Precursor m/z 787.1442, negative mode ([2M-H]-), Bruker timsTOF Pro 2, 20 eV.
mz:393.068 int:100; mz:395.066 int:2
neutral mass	394.0754
formula	C18H19ClN2O4S
precursor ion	C36H37Cl2N4O8S2-
